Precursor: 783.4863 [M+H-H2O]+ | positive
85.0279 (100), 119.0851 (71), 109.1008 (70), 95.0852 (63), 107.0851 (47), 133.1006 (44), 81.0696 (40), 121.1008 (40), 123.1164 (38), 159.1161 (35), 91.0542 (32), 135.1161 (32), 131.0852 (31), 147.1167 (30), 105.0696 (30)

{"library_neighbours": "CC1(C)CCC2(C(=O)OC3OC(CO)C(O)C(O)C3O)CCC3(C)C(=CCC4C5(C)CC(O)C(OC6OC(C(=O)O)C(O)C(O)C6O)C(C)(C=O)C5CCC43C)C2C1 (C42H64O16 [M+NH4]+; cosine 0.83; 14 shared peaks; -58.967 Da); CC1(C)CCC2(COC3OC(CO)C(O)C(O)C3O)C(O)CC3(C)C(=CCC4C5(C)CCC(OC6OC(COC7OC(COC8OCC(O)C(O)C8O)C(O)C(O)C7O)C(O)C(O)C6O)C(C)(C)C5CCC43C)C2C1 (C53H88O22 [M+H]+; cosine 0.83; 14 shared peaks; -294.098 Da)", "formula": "C42H72O14", "precursor_ion": "C42H71O13+", "fragments": "119.0851 C9H11+; 109.1008 C8H13+; 85.0279 C4H5O2+", "groups": "alcohol, glycoside, steroid-type tetracycle", "name": "Mogroside II-A2", "smiles": "CC(CCC(O)C(C)(C)O)C1CCC2(C)C3CC=C4C(CCC(OC5OC(COC6OC(CO)C(O)C(O)C6O)C(O)C(O)C5O)C4(C)C)C3(C)C(O)CC12C", "instrument": "Orbitrap ID-X", "collision_energy": "NCE 60"}
